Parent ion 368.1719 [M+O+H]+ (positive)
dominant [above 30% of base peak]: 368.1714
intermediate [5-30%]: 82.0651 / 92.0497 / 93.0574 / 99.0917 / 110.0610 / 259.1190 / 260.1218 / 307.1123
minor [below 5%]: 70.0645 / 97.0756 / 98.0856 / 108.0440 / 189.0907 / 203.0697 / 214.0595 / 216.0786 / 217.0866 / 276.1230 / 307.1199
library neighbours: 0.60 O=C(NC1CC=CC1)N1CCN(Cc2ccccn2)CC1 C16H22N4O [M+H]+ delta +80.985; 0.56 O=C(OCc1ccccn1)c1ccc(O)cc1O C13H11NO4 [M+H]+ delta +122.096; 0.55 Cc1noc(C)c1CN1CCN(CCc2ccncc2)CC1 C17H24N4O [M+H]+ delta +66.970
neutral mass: 351.1695
candidate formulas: C11H23ClFN9O (-0.3 ppm), C19H21N5O2 (+0.5 ppm), C17H20F3N5 (+7.5 ppm); 40 CHNOPSFCl formulas within 10 ppm
formula: C19H21N5O2
smiles: c1cc(-c2noc(C3(N)CCN(C)C3)n2)ccc1OCc1cccnc1
instrument: Bruker timsTOF Pro 2
collision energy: 20/40/60 eV combined
ccs: 202.9
